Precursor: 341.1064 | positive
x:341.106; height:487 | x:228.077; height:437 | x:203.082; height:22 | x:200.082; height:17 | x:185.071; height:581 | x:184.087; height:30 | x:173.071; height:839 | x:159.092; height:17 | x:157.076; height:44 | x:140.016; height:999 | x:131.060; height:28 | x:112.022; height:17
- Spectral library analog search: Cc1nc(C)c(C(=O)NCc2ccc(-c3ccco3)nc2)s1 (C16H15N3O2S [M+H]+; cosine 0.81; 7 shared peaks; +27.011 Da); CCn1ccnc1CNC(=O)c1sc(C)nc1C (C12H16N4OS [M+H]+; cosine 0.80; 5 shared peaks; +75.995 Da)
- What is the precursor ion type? [M+H]+
- Formulas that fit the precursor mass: C7H20ClF2N6O3P (0.0 ppm), C9H17F5N4O2S (-0.3 ppm), C17H16N4O2S (-0.8 ppm), C18H22Cl2O2 (-1.7 ppm), C12H17ClN8S (+1.7 ppm); 44 CHNOPSFCl formulas within 5 ppm
- Formula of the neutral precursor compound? C17H16N4O2S
- Precursor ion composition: C17H17N4O2S+
- Present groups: amide; pyridine; thiazole; pyrimidine
- Molecular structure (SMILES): Cc1nc(C)c(C(=O)N2CCc3nc4ccccn4c(=O)c3C2)s1
- Instrument: Orbitrap ID-X
- Energy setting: NCE 30
